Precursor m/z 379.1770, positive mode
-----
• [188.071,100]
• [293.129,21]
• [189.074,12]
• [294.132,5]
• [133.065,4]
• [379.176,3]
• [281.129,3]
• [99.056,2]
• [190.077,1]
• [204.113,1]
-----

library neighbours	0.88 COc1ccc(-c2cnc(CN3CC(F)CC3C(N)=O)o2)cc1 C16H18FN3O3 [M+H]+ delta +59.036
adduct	[M+H]+
neutral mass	378.1692
candidate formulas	C21H22N4O3 (+1.4 ppm), C21H25ClF2N2 (+6.1 ppm), C18H32ClO4P (-7.8 ppm), C18H24ClFN6 (-10.0 ppm); 89 CHNOPSFCl formulas within 10 ppm
formula	C21H22N4O3
precursor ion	C21H23N4O3+
name	1-{[2-({[5-(4-methoxyphenyl)-1,3-oxazol-2-yl]methyl}amino)phenyl]methyl}imidazolidin-2-one
smiles	COc1ccc(-c2cnc(CNc3ccccc3CN3CCNC3=O)o2)cc1
instrument	Bruker timsTOF Pro 2
collision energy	20 eV
ccs	194.1
